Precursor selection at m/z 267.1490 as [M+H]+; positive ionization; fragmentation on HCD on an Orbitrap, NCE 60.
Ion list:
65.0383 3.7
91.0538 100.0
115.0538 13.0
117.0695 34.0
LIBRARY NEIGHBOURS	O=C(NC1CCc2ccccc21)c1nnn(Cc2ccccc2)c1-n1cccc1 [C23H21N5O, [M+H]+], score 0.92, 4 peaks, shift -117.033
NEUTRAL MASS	266.1419
CANDIDATE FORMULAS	C17H18N2O (-0.7 ppm), C9H22N4O3S (+1.7 ppm), C9H20ClFN6 (-1.8 ppm); 5 CHNOPSFCl formulas within 5 ppm
FORMULA	C17H18N2O
PRECURSOR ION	C17H19N2O+
DIAGNOSTIC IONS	91.0538 = benzyl/tropylium
RDBE	10
SMILES	O=C(NCc1ccccc1)NC1Cc2ccccc2C1
